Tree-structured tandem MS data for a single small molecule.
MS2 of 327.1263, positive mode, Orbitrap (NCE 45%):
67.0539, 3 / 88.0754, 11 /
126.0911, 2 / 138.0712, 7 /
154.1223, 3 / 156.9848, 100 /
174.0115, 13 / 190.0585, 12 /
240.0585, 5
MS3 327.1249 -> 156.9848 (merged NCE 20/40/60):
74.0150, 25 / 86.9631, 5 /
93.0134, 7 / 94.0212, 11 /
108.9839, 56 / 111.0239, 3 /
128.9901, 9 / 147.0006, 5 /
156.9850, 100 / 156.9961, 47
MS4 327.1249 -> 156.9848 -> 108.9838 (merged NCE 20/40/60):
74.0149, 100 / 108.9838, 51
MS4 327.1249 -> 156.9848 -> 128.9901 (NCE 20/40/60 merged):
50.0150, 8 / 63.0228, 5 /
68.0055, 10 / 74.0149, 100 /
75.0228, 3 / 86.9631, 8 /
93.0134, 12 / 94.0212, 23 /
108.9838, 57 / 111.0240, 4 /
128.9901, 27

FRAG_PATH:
C16H21ClFN2O2+ -(C9H18N2O)-> C7H3ClFO+ -(CHFO)-> C6H2Cl+
C16H21ClFN2O2+ -(C9H18N2O)-> C7H3ClFO+ -(CO)-> C6H3ClF+
{"adduct": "[M+H]+", "formula": "C16H20ClFN2O2", "smiles": "c1ccc(Cl)c(C(=O)NCC2(N3CCOCC3)CCC2)c1F"}
